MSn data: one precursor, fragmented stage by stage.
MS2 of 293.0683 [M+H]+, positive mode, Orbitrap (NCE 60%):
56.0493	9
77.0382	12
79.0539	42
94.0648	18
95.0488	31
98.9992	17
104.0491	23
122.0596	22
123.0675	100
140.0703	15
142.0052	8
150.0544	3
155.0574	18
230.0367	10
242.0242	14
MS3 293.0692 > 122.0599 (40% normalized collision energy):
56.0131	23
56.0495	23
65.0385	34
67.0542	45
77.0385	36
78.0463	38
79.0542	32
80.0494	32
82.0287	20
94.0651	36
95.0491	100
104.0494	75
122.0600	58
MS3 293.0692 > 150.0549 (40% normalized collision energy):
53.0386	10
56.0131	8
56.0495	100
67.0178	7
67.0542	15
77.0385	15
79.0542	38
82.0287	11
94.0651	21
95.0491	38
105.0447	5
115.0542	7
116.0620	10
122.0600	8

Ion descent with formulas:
C14H14ClN2O3+ -(C7H6ClNO2)-> C7H8NO+
C14H14ClN2O3+ -(C6H6ClNO)-> C8H8NO2+
Elemental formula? C14H13ClN2O3. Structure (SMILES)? CCc1cc(C(=O)Nc2ccc(Cl)cc2O)cc(=O)[nH]1.
